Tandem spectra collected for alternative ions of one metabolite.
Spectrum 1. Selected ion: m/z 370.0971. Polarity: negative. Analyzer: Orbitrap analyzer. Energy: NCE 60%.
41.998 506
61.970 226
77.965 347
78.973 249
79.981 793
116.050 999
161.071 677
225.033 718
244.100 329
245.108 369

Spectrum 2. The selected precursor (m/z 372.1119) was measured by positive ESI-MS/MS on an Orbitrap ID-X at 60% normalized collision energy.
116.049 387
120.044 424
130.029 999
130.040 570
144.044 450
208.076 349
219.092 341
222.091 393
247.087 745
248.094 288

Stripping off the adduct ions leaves 371.1044 from 370.0971 as [M-H]-; 371.1046 from 372.1119 as [M+H]+.
formula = C17H17N5O3S
fragments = from the [M-H]- precursor, 225.033 C9H9N2O3S-; 116.050 C8H6N-; 79.981 H2NO2S-; 77.965 NO2S-; 41.998 CNO-
smiles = Cc1cc(S(N)(=O)=O)cc(NC(=O)c2cccc(-n3ccnn3)c2)c1C
